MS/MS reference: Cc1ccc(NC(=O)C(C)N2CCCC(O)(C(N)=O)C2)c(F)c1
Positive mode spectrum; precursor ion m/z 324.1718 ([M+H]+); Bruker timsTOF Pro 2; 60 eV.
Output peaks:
major (>30%) | 126.092
moderate (5-30%) | 98.097 153.103 171.113 108.081 82.066
minor (<5%) | 110.097 98.061 136.076 80.050
CCS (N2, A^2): 178.5
